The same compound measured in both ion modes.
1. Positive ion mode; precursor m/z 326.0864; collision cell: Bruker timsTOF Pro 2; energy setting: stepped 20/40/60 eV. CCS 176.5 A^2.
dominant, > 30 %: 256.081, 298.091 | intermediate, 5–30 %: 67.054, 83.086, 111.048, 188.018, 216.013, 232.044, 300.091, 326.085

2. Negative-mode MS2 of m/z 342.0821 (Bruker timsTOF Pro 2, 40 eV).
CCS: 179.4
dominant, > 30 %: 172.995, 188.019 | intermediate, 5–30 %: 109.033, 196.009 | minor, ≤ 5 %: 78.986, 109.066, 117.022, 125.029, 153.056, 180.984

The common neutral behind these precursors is 343.0897 from 326.0864 as [M+H-H2O]+, 343.0894 from 342.0821 as [M-H]-.
Molecular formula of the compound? C15H18FNO5S
MS2 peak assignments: from the [M+H-H2O]+ precursor, 298.091 C14H17FNO3S+; 256.081 C12H15FNO2S+; 232.044 C9H11FNO3S+; 216.013 C8H7FNO3S+; 188.018 C7H7FNO2S+
Give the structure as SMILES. CS(=O)(=O)c1ccc(F)c(NC(=O)CC2(C(=O)O)CCCC2)c1
